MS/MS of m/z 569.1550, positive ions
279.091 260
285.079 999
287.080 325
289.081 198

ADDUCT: [2M+H]+
FORMULA: C13H14ClFN2O2
PRECURSOR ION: C26H29Cl2F2N4O4+
INSTRUMENT: Bruker timsTOF Pro 2
COLLISION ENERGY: 20 eV
